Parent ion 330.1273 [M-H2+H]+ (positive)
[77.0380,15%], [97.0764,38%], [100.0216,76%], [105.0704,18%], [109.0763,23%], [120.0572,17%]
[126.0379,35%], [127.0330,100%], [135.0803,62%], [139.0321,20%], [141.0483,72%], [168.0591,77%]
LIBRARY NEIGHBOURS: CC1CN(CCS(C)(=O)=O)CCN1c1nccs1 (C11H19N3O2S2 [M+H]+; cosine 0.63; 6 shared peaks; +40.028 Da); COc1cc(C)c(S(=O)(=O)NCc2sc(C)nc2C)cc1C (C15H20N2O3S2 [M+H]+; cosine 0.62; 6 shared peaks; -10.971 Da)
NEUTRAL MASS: 331.1354
CANDIDATE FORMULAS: C9H23ClFN7OS (-0.2 ppm), C17H21N3O2S (+0.7 ppm), C14H19F2N3O4 (+4.0 ppm); 53 CHNOPSFCl formulas within 10 ppm
FORMULA: C17H21N3O2S
FRAGMENTS: 168.0591 C7H10N3S+; 141.0483 C6H9N2S+; 135.0803 C9H11O+; 127.0330 C5H7N2S+; 126.0379 C6H8NS+
SMILES: COc1cc(CC(=O)Nc2nc3c(s2)CN(C)CC3)ccc1C
INSTRUMENT: Bruker timsTOF Pro 2
COLLISION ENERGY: 60 eV
CCS: 184.4
